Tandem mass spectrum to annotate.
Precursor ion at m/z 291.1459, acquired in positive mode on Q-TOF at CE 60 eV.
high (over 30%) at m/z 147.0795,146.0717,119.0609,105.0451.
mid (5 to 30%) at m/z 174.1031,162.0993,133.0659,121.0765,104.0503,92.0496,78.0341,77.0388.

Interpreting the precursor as [M+H]+ gives M = 291.1459 - 1.0073, i.e. 290.1386 Da.
Only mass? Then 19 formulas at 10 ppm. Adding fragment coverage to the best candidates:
C14H18N4O3 +2.5 ppm, 100%
C12H15FN8 -6.0 ppm, 90%
C8H19N8O2P +6.1 ppm, 90%
C9H16F2N8O -10.0 ppm, 90%
On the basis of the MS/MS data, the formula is C14H18N4O3 (+2.5 ppm; 8 rings and double bonds).
Can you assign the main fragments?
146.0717 C8H8N3+, loss of C6H11NO3
92.0496 C6H6N+, loss of C8H13N3O3
78.0341 C5H4N+, loss of C9H15N3O3
Fragment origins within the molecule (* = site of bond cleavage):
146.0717 *c1cc(C)nc2c1cnn2C
Structure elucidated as Cc1cc(C(=O)N(C)C2COCC2O)c2cnn(C)c2n1; its formula is C14H18N4O3.
This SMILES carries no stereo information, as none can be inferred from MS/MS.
